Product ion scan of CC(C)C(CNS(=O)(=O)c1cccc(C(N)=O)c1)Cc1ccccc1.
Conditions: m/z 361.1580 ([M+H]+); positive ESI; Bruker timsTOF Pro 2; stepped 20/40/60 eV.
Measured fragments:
Tall, >30%: 201.034 / 105.070 / 91.054. Medium, 5-30%: 361.158 / 184.007 / 120.045 / 119.086 / 77.039. Short, <5%: 103.054 / 103.018 / 79.054 / 65.038.
Ion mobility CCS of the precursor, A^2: 180.3
